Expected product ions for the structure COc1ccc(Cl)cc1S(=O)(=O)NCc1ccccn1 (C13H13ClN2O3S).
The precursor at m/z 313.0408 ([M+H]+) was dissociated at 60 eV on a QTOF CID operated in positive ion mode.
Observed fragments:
less abundant (5-30%):
107.0605 [C6H7N2+] 80.0494 [C5H6N+] 125.9870 [C6H3ClO+] 65.0384 74.0151 [C6H2+] 97.9921
abundant (>30%):
110.9998 [C6H4Cl+] 92.0495 [C6H6N+] 77.0385 [C6H5+] 75.0229 [C6H3+]
